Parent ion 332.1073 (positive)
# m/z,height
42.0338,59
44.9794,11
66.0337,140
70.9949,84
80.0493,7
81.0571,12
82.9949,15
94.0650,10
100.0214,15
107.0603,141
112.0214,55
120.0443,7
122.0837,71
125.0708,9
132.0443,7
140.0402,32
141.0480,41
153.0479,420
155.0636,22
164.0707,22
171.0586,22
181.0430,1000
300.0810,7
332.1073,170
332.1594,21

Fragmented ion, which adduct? [M+H]+
What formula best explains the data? C16H17N3O3S
Formula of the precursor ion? C16H18N3O3S+
Fragment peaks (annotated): 181.0430 C8H9N2OS+; 153.0479 C7H9N2S+; 141.0480 C6H9N2S+; 107.0603 C6H7N2+; 42.0338 C2H4N+
Best-matching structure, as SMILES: COC(=O)c1cccc(NC(=O)CSc2cc(C)nc(C)n2)c1
MS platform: Orbitrap ID-X, MSn scans merged into one pseudo-MS2
Which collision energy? merged NCE 20/30/40/60
